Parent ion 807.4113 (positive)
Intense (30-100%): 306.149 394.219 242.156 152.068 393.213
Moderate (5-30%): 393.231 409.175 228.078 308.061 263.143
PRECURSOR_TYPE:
[2M+Na]+
Q: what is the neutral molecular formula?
C24H28N2O3
Annotated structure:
Cc1c(NC(=O)CC2CCCc3ccccc32)cccc1C(=O)N1CCOCC1
MS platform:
Bruker timsTOF Pro 2
Which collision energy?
60 eV
Collision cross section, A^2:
275.5
